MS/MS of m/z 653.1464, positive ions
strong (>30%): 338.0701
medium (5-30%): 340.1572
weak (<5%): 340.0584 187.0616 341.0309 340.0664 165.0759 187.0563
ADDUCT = [2M+Na]+
FORMULA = C14H13N5O2S
NAME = N-({5H,6H,7H-pyrrolo[2,1-c][1,2,4]triazol-3-yl}methyl)-5-(thiophen-2-yl)-1,2-oxazole-3-carboxamide
SMILES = O=C(NCc1nnc2n1CCC2)c1cc(-c2cccs2)on1
INSTRUMENT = Bruker timsTOF Pro 2
COLLISION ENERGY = 20/40/60 eV combined
CCS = 241.2
